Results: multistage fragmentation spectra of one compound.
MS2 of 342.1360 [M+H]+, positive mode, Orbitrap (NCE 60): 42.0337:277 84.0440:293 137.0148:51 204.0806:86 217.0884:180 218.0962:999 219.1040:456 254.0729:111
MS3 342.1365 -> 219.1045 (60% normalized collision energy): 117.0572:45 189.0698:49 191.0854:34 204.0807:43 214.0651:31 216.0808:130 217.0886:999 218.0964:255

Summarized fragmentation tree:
C19H21ClN3O+ -(C3H8ClN2O)-> C16H13N+
1. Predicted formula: C19H20ClN3O
2. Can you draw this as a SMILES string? NC(=O)CCNCC(c1ccccc1Cl)c1c[nH]c2ccccc12
